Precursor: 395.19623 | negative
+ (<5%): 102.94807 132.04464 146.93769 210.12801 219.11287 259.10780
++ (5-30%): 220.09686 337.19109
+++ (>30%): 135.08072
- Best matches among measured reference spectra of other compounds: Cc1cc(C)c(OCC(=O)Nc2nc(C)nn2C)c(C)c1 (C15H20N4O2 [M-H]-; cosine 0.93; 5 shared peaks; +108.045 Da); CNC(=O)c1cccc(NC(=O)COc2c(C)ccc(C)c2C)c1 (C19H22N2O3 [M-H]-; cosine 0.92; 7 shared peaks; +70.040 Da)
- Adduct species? [M-H]-
- Formula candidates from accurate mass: C16H33FN4O2S2 (+1.5 ppm), C23H28N2O4 (-3.5 ppm), C23H34ClFS (-4.7 ppm); 39 CHNOPSFCl formulas within 5 ppm
- Best-fit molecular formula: C23H28N2O4
- Assign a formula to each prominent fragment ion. 337.19109 C21H25N2O2-; 219.11287 C12H15N2O2-; 135.08072 C9H11O-
- Any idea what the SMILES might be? CC(C)c1ccccc1OCC(=O)Nc1ccc(C(=O)NCC2CCCO2)cc1
- MS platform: Orbitrap ID-X
- Collision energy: NCE 45
